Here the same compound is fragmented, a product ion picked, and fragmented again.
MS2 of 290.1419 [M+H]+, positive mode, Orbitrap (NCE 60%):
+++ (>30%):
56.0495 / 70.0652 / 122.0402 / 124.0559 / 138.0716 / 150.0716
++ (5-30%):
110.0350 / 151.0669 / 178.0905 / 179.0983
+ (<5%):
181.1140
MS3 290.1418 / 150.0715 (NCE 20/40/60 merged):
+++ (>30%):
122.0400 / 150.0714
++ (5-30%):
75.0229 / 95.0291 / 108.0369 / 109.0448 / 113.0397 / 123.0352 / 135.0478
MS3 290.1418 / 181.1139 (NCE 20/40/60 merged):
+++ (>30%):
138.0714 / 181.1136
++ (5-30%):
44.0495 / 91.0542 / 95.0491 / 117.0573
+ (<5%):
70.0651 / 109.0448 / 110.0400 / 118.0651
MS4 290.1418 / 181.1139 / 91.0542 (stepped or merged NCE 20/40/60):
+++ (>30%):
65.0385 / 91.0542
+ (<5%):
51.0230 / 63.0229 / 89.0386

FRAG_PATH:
C14H17FN5O+, minus C5H8N4O gives C9H9FN+
C14H17FN5O+, minus C4H3N3O gives C10H14FN2+
1. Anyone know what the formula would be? C14H16FN5O
2. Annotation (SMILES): O=C(Cn1cncn1)N1CCN(c2ccccc2F)CC1
